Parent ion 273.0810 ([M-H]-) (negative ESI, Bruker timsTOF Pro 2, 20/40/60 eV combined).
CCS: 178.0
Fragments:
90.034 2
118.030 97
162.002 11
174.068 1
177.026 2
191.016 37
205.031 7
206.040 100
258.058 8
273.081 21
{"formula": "C13H14N4OS", "smiles": "COc1ccc(-c2nnc(SCCCC#N)[nH]2)cc1"}
